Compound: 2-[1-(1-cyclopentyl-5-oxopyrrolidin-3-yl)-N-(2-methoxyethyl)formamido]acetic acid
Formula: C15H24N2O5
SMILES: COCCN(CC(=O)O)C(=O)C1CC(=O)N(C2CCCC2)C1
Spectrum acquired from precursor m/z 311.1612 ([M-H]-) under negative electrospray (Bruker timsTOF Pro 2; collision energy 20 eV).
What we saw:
122.061:25[C7H8NO-] 124.077:39[C7H10NO-] 132.066:200[C5H10NO3-] 137.048:24[C7H7NO2-] 138.056:152[C7H8NO2-] 150.092:44[C9H12NO-] 156.103:29[C8H14NO2-] 170.082:166[C8H12NO3-] 178.087:983[C10H12NO2-] 180.103:161[C10H14NO2-] 235.145:79[C13H19N2O2-] 267.171:103[C14H23N2O3-] 311.162:999[C15H23N2O5-]
Ion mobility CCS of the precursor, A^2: 179.5
